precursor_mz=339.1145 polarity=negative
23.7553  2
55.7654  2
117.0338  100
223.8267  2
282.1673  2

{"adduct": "[M-H]-", "formula": "C19H17FN2O3", "rdbe": "12", "groups": "amide, benzene ring, furan, aryl fluoride", "smiles": "NC(=O)C(CNC(=O)c1cc2ccccc2o1)Cc1ccc(F)cc1", "instrument": "Bruker timsTOF Pro 2", "collision_energy": "60 eV", "ccs": "193.3"}
